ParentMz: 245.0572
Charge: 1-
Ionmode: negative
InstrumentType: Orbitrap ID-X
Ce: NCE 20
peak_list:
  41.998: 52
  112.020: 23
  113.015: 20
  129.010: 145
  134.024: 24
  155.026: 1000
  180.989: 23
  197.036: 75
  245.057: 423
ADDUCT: [M-H]-
FORMULA: C9H11FN2O5
PRECURSOR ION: C9H10FN2O5-
DIAGNOSTIC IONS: 41.998 = cyanate
SMILES: O=c1[nH]c(=O)n(C2CC(O)C(CO)O2)cc1F
NAME: floxuridine
